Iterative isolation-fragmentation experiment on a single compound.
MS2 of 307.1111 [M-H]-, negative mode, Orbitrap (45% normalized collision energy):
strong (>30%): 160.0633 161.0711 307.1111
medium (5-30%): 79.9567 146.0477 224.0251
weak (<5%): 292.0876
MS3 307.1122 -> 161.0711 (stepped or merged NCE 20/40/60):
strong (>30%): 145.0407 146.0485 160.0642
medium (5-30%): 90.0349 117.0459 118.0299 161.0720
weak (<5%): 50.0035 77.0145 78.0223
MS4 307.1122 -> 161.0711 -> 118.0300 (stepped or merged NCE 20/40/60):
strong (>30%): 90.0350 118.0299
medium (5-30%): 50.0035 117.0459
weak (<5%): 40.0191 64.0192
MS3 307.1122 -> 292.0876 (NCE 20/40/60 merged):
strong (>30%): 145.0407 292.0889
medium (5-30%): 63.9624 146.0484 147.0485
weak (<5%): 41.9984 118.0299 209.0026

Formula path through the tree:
C15H19N2O3S- -(C6H10O2S)-> C9H9N2O- -(C2H5N)-> C7H4NO-
C15H19N2O3S- -(CH3)-> C14H16N2O3S-
- Chemical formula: C15H20N2O3S
- Report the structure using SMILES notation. CN1C(=O)Cc2cc(NS(=O)(=O)C3CCCCC3)ccc21
